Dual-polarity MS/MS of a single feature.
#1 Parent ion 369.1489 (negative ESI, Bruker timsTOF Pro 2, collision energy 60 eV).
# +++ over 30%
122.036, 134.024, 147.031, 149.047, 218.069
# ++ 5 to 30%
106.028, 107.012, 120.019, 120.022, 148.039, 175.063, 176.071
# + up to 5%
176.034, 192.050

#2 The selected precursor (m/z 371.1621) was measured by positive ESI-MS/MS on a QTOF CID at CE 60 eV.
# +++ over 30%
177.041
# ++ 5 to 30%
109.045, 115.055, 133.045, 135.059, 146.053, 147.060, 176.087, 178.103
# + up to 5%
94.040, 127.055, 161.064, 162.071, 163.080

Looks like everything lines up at 370.1562 from 369.1489 as [M-H]-, 370.1548 from 371.1621 as [M+H]+ neutral.
FORMULA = C18H19FN6O2
FRAGMENTS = from the [M-H]- precursor, 218.069 C9H8N5O2-, 149.047 C6H5N4O-, 147.031 C6H3N4O-, 120.019 C5H2N3O-, 106.028 C6H4NO-
SMILES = CN1CCC(NC(=O)c2nn(C)c3c(=O)[nH]cnc23)C1c1ccc(F)cc1
